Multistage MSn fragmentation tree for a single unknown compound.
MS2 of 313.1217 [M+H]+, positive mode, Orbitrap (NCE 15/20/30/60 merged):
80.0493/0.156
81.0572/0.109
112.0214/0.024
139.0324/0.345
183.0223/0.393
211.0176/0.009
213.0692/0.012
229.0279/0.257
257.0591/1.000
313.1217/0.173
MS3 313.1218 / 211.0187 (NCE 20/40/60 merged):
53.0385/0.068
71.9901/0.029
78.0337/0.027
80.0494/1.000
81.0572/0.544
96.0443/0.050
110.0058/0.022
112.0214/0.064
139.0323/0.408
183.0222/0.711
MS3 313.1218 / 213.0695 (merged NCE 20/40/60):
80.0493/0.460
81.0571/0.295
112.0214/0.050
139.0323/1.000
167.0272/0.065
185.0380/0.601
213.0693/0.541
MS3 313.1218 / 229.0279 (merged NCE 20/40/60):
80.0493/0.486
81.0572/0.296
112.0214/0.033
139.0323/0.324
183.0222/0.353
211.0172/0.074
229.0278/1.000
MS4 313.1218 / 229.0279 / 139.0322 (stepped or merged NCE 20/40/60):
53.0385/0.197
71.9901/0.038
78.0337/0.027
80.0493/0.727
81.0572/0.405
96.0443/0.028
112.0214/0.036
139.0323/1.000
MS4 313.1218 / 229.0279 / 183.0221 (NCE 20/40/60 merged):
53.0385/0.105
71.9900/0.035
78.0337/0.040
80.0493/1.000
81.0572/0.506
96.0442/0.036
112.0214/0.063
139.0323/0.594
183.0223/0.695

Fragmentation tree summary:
C14H21N2O4S+, minus C6H14O gives C8H7N2O3S+
C14H21N2O4S+, minus C5H8O2 gives C9H13N2O2S+
C14H21N2O4S+, minus C6H12 gives C8H9N2O4S+, minus C2H2O4 gives C6H7N2S+
C14H21N2O4S+, minus C6H12 gives C8H9N2O4S+, minus CH2O2 gives C7H7N2O2S+
{"formula": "C14H20N2O4S", "smiles": "CCOC(=O)c1nc2c(s1)CN(C(=O)OC(C)(C)C)CC2"}
